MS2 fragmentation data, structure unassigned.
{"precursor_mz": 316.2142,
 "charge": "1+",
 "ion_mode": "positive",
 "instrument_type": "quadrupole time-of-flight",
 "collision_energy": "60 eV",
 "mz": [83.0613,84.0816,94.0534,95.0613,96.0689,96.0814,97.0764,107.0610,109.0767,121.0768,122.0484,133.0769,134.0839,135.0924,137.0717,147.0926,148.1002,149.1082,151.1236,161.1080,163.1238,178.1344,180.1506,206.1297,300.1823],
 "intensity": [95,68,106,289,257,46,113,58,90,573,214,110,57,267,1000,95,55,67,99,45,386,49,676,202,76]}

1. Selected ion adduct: [M+H]+
2. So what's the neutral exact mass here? 315.2059
3. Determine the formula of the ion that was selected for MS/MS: C17H26N5O+
4. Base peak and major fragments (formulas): 180.1506 C10H18N3+, 163.1238 C10H15N2+, 137.0717 C7H9N2O+, 121.0768 C7H9N2+, 95.0613 C5H7N2+
5. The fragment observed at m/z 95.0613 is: C5H7N2+
6. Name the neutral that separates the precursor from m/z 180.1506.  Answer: C7H8N2O
7. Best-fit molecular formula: C17H25N5O
8. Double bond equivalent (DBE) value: 8
9. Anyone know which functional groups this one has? amide, piperidine, imidazole, pyrazole
10. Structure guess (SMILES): C1CCN(C(=O)c2cc(C(C)C)[nH]n2)CC1Cc1nccn1C
